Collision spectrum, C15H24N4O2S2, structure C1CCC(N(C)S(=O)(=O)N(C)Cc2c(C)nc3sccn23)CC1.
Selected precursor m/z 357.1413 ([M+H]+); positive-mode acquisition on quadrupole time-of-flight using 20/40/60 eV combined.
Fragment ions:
s [30-100%]:
152.0407	357.1434
m [5-30%]:
139.0331	151.0333	166.0442	180.0598	182.0753	275.0638
Collision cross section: 180.9
